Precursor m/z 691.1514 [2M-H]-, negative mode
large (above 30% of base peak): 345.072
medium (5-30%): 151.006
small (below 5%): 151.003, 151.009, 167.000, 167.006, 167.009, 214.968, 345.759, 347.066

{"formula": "C14H16F2N2O4S", "rdbe": "7", "groups": "sulfonamide; benzene ring; piperidine; aryl fluoride", "smiles": "O=c1[nH]c2cc(F)c(S(=O)(=O)N3CCCC(CCF)C3)cc2o1", "instrument": "Bruker timsTOF Pro 2", "collision_energy": "60 eV", "ccs": "260.1"}
